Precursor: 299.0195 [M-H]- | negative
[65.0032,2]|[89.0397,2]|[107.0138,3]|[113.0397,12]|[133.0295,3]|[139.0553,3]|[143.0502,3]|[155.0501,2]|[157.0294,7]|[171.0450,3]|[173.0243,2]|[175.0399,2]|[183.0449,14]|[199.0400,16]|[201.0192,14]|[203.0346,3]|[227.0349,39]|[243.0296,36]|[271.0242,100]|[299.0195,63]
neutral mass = 300.0270
formula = C15H8O7
precursor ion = C15H7O7-
groups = phenol, benzene ring, furan
smiles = O=c1oc2cc(O)cc(O)c2c2oc3cc(O)c(O)cc3c12
name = Demethylwedelolactone
main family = Asteraceae
instrument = Orbitrap ID-X, MSn scans merged into one pseudo-MS2
collision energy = stepped or merged NCE 20/40/45/60
